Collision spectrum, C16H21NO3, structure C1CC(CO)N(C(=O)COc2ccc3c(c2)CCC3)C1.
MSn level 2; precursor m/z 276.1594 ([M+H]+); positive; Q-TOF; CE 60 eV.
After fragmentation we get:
Product m/z | I | annotation
---: | ---: | ---:
133.066 | 0.09 | C9H9O+
119.086 | 0.08 | C9H11+
117.070 | 0.39 | C9H9+
115.055 | 1.00 | C9H7+
114.092 | 0.05 | C6H12NO+
112.076 | 0.38 | C6H10NO+
107.050 | 0.05 | C7H7O+
105.071 | 0.04 | C8H9+
104.062 | 0.03 | C8H8+
103.055 | 0.03 | C8H7+
100.077 | 0.05 | C5H10NO+
96.081 | 0.05 | C6H10N+
91.055 | 0.92 | C7H7+
84.082 | 0.13 | C5H10N+
83.074 | 0.03 | C5H9N+
83.050 | 0.09 | C5H7O+
82.066 | 0.15 | C5H8N+
77.039 | 0.03 | C6H5+
70.066 | 0.12 | C4H8N+
68.050 | 0.06 | C4H6N+
